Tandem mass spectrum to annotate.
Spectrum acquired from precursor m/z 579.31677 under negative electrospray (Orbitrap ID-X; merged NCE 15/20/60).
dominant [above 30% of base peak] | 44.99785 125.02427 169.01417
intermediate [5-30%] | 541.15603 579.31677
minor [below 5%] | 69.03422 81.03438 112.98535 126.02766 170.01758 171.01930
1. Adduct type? [M+HCOO]-
2. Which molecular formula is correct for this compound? C30H46O8
3. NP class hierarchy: Terpenoids > Steroids
4. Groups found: lactone, alcohol, methoxy, steroid-type tetracycle
5. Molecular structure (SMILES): COC1C(O)C(C)OC(OC2CCC3(C)C(CCC4C3CCC3(C)C(C5=CC(=O)OC5)CCC43O)C2)C1O
6. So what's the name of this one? Neriifolin
